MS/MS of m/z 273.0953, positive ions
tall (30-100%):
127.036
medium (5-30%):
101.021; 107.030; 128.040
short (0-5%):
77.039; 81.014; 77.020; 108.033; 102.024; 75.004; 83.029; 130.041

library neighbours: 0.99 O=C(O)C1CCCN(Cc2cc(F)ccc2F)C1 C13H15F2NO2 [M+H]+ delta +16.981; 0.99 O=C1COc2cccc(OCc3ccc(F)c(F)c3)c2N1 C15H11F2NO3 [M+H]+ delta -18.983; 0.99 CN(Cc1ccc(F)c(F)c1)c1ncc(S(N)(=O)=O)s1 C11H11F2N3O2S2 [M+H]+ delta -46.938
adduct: [M+H]+
neutral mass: 272.0874
formula: C14H10F2N4
diagnostic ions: 77.039 = phenyl
smiles: Fc1ccc(CNc2ccc3nccnc3n2)c(F)c1
name: N-[(2,4-difluorophenyl)methyl]pyrido[2,3-b]pyrazin-6-amine
instrument: Bruker timsTOF Pro 2
collision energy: 60 eV
ccs: 156.6
